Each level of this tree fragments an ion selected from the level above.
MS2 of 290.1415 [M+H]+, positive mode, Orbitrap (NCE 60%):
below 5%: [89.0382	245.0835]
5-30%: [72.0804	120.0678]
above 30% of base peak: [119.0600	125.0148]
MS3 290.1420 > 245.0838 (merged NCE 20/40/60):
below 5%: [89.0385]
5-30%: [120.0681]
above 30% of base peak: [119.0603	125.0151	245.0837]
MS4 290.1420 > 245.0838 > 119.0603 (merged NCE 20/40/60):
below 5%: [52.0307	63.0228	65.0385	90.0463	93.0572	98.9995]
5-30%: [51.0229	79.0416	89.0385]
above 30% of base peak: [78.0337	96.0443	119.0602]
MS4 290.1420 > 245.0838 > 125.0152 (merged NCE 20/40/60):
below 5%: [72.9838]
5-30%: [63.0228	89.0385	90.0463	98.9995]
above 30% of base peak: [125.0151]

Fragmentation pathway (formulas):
C16H21ClN3+ -(C2H7N)-> C14H14ClN2+ -(C7H7Cl)-> C7H7N2+
C16H21ClN3+ -(C2H7N)-> C14H14ClN2+ -(C7H8N2)-> C7H6Cl+
1. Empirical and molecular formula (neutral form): C16H20ClN3
2. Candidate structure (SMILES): CN(C)CCN(Cc1ccc(Cl)cc1)c1ccccn1
3. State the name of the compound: Chloropyramine
